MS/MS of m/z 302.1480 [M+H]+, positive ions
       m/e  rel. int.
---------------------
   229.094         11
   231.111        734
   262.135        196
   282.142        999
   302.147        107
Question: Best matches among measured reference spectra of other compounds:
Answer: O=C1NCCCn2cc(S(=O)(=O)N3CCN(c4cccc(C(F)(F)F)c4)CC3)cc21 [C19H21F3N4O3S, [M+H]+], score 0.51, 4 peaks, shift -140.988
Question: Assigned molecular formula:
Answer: C14H18F3N3O
Question: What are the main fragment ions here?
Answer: 282.142 C14H18F2N3O+, 262.135 C14H17FN3O+, 231.111 C11H14F3N2+
Question: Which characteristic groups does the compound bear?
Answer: amide, primary amine, aniline nitrogen, benzene ring, piperazine, trifluoromethyl
Question: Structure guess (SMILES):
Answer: CC(N)C(=O)N1CCN(c2ccc(C(F)(F)F)cc2)CC1
Question: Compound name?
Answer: 2-amino-1-{4-[4-(trifluoromethyl)phenyl]piperazin-1-yl}propan-1-one
Question: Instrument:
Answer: Bruker timsTOF Pro 2
Question: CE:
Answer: 20 eV
Question: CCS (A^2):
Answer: 167.8
